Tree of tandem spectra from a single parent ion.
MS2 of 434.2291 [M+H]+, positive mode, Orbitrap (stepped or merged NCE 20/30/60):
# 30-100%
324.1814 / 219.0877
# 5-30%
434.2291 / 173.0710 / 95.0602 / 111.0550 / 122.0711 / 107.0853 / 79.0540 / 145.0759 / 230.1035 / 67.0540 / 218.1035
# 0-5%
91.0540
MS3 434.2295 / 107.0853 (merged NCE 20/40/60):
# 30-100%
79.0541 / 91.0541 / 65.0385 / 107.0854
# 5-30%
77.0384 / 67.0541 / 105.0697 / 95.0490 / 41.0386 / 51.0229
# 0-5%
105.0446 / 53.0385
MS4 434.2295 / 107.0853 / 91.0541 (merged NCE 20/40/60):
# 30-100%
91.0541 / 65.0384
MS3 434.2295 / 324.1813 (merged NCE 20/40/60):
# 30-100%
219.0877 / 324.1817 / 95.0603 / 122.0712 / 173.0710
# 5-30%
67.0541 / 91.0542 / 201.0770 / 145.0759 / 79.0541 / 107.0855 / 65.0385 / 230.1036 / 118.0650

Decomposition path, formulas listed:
C23H28N7O2+, minus C15H17N7O2 gives C8H11+, minus CH4 gives C7H7+
C23H28N7O2+, minus C5H6N2O gives C18H22N5O+
{"formula": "C23H27N7O2", "smiles": "Cc1cnc(OCC23CCCC2CN(C(=O)c2ccc(-n4nc(C)cc4C)nn2)C3)nc1"}
